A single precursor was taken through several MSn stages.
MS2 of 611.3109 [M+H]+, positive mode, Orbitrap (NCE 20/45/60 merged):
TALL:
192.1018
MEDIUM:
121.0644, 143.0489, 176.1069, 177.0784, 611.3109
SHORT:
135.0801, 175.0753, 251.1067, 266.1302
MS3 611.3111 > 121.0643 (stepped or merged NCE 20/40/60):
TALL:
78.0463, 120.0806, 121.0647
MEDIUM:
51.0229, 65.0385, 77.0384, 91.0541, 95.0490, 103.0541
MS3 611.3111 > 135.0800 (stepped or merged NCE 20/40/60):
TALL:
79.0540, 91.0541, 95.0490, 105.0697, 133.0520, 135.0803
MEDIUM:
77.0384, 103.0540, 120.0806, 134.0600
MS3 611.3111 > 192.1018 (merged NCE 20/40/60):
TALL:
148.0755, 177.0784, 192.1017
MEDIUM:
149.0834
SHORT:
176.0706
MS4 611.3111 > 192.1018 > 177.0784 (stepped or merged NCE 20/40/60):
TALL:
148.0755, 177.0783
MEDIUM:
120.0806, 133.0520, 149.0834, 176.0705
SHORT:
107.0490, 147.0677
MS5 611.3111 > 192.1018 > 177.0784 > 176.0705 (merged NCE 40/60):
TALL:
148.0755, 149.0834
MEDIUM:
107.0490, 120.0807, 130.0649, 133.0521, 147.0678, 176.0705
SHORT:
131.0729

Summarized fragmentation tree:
C37H43N2O6+ -(C29H34N2O5)-> C8H9O+
C37H43N2O6+ -(C28H32N2O5)-> C9H11O+
C37H43N2O6+ -(C26H29NO4)-> C11H14NO2+ -(CH3)-> C10H11NO2+ -(H)-> C10H10NO2+
FORMULA: C37H42N2O6
CLASS: Isoquinolines and derivatives / Benzylisoquinolines
SMILES: COc1ccc(CC2c3cc(Oc4cc(CC5c6cc(O)c(OC)cc6CCN5C)ccc4O)c(OC)cc3CCN2C)cc1
NAME: Isoliensinine
